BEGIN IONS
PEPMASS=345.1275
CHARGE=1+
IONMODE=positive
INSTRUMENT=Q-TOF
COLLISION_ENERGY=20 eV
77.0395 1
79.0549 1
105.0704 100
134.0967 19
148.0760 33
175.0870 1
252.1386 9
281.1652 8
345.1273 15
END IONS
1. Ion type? [M+H]+
2. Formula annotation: C18H20N2O3S
3. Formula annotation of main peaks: 148.0760 C9H10NO+, 134.0967 C9H12N+, 105.0704 C8H9+
4. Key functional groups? sulfonamide; benzene ring
5. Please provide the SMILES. N(CC(C)c1nc2ccccc2o1)S(=O)(=O)Cc1cccc(C)c1
